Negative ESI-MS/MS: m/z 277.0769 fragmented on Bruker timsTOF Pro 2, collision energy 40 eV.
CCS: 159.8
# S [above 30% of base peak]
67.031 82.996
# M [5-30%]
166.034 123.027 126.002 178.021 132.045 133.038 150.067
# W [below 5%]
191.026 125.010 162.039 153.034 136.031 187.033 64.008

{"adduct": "[M-H]-", "neutral_mass": "278.0837", "formula": "C12H14N4O2S", "fragments": "178.021 C8H6N2OS-; 166.034 C8H8NOS-; 150.067 C7H8N3O-; 126.002 C5H4NOS-; 82.996 C4H3S-; 67.031 C3H3N2-", "groups": "amide; thiophene; pyrazole", "smiles": "CC(Cn1cccn1)(NC(=O)c1ccsc1)C(N)=O"}
